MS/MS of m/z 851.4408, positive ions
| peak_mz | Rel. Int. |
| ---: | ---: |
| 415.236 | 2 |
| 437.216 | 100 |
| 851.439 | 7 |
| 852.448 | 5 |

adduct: [2M+Na]+
formula: C22H30N4O4
instrument: Bruker timsTOF Pro 2
collision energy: 20 eV
ccs: 281.6
